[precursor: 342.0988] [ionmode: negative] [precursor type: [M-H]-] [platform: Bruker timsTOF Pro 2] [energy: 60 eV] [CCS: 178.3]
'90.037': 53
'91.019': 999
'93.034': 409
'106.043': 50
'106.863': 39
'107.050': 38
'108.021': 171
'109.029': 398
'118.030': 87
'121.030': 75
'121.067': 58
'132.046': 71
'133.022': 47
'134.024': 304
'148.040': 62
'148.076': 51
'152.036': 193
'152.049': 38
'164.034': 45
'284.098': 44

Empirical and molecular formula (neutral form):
C18H17NO6
SMILES:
c1cc(OCC(=O)O)ccc1CCNC(=O)c1cccc2c1OCO2
